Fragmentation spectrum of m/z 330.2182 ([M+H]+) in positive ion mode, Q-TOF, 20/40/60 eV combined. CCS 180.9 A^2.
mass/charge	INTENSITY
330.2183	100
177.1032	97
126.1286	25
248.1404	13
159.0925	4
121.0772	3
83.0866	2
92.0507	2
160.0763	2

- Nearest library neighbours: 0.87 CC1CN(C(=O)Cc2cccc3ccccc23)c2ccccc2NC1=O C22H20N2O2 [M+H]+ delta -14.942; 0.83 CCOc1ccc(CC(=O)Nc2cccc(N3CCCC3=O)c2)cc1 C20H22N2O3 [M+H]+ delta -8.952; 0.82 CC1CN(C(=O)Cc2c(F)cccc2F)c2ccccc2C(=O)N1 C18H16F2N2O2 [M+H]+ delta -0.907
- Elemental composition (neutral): C19H27N3O2
- Precursor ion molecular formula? C19H28N3O2+
- Predicted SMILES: CN(CC(=O)Nc1cccc(N2CCCC2=O)c1)C1CCCCC1
